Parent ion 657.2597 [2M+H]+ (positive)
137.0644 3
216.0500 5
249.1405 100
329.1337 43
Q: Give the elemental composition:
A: C15H21FN2O3S
Q: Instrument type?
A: Bruker timsTOF Pro 2
Q: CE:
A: stepped 20/40/60 eV
Q: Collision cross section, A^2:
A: 235.4
